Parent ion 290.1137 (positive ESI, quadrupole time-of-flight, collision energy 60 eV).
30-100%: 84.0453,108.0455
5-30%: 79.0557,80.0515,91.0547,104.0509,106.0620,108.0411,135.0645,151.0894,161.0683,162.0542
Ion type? [M+H]+. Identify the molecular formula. C14H15N3O4. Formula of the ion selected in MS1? C14H16N3O4+. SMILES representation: CC1Oc2ccc(NC(=O)C3CCC(=O)N3)cc2NC1=O.
